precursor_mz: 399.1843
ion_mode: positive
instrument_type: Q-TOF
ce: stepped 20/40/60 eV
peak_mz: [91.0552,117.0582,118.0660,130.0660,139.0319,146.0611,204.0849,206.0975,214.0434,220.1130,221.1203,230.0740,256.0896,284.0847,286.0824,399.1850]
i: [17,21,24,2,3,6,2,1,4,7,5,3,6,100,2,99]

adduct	[M+H]+
neutral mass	398.1761
precursor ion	C23H28ClN2O2+
fragments	284.0847 C17H15ClNO+, 256.0896 C16H15ClN+, 221.1203 C16H15N+, 220.1130 C16H14N+, 146.0611 C9H8NO+, 118.0660 C8H8N+, 117.0582 C8H7N+, 91.0552 C7H7+
diagnostic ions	91.0552 = benzyl/tropylium
formula	C23H27ClN2O2
smiles	C1C(CO)CCCN1C(=O)c1cccc(NC2CC(c3ccccc3Cl)C2)c1
